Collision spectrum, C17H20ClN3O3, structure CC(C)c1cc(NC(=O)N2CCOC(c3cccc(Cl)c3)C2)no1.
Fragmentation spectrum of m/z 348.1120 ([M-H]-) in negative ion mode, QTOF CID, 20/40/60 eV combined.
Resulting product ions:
strong (>30%): 125.072 [C6H9N2O-] 166.043 [C9H9ClN-] 196.054 [C10H11ClNO-] 348.113 [C17H19ClN3O3-]
medium (5-30%): 110.061 [C6H8NO-] 140.003 153.012 [C8H6ClO-]
weak (<5%): 167.027 [C9H8ClO-]
Collision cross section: 193.2
